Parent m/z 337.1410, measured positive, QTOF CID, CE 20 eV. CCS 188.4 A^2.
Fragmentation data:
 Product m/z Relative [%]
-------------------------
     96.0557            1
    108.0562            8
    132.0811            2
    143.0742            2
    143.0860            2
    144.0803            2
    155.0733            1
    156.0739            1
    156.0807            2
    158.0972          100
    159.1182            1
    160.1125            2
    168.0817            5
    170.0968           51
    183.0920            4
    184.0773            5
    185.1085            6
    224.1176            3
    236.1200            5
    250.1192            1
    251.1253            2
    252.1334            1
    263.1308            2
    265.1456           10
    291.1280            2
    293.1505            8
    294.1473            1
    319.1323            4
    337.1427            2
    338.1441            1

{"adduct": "[M+H]+", "neutral_mass": "336.1335", "precursor_ion": "C17H17N6O2+", "fragments": "319.1323 C17H15N6O+, 293.1505 C16H17N6+, 183.0920 C12H11N2+, 108.0562 C5H6N3+", "neutral_losses": "H2O (water) to 319.1323, CO2 (carbon dioxide) to 293.1505", "formula": "C17H16N6O2", "rdbe": "13", "groups": "carboxylic acid; benzene ring", "smiles": "Cc1c(C(=O)O)nnn1-c1cccc2c1CCN(c1cnccn1)C2"}
